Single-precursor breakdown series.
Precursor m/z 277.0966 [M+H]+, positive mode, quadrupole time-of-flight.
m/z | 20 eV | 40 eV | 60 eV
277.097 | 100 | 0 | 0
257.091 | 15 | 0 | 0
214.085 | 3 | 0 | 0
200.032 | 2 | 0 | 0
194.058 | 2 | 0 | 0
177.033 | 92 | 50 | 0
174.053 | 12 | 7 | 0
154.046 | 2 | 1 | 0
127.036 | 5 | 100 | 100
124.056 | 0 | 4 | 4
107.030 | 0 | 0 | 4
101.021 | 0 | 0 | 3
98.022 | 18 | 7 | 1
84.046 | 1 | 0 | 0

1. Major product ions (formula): 257.091 C12H12F3N2O+, 177.033 C8H5F4+, 98.022 C2H3F3N+
2. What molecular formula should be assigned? C12H12F4N2O
3. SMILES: O=C(NCC=C)NC(c1ccc(F)cc1)C(F)(F)F
